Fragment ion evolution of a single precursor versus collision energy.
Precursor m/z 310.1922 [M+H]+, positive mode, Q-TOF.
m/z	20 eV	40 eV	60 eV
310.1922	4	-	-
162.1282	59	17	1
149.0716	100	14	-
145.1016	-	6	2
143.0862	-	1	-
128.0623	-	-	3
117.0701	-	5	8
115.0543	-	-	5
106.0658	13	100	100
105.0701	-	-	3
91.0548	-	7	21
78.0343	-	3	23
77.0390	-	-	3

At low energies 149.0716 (C8H9N2O+) dominates the spectrum; 106.0658 (C7H8N+) does so at high energies.
Product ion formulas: 162.1282 C11H16N+, 149.0716 C8H9N2O+, 106.0658 C7H8N+, 91.0548 C7H7+, 78.0343 C5H4N+. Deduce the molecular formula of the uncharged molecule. C19H23N3O. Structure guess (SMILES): CC(NC(=O)N1CCC(Cc2ccccc2)C1)c1ccccn1.
